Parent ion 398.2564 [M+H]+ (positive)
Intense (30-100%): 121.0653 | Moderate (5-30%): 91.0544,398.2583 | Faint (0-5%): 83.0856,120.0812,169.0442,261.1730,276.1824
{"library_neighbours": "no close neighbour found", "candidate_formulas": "C21H36ClN3O2 (-1.2 ppm), C22H31N5O2 (+3.4 ppm), C18H37ClFN3O3 (-4.1 ppm); 17 CHNOPSFCl formulas within 5 ppm", "formula": "C22H31N5O2", "diagnostic_ions": "121.0653 = methoxybenzyl; 91.0544 = benzyl/tropylium", "smiles": "CCNc1cc(N2CCC(CCC(=O)NCc3ccc(OC)cc3)CC2)ncn1", "name": "3-{1-[6-(ETHYLAMINO)PYRIMIDIN-4-YL]PIPERIDIN-4-YL}-N-[(4-METHOXYPHENYL)METHYL]PROPANAMIDE", "instrument": "Orbitrap ID-X", "collision_energy": "NCE 45%"}
